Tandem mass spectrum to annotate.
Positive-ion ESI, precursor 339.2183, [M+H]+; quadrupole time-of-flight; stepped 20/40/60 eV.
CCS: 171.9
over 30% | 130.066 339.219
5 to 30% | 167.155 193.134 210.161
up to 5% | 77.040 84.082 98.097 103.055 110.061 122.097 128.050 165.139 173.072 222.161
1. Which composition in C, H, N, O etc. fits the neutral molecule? C20H26N4O
2. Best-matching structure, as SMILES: O=C(NCc1cc2ccccc2[nH]1)N1CC2CN3CCCCC3C2C1
